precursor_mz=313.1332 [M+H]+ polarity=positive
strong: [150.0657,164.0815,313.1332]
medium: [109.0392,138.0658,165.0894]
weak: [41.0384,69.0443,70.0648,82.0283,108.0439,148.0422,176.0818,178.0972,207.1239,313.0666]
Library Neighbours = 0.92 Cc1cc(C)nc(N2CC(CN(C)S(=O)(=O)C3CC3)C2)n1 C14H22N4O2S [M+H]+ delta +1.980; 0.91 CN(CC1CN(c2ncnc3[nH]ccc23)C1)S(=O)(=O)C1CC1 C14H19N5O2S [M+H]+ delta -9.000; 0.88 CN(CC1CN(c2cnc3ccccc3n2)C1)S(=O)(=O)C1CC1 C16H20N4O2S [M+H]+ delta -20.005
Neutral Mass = 312.1256
Formula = C13H20N4O3S
Precursor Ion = C13H21N4O3S+
Fragments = 165.0894 C8H11N3O+; 164.0815 C8H10N3O+; 150.0657 C7H8N3O+; 138.0658 C6H8N3O+; 109.0392 C5H5N2O+
Smiles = C1(S(=O)(=O)N(C)CC2CN(c3nccc(OC)n3)C2)CC1
Instrument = Orbitrap ID-X
Collision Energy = NCE 20/45/60 merged
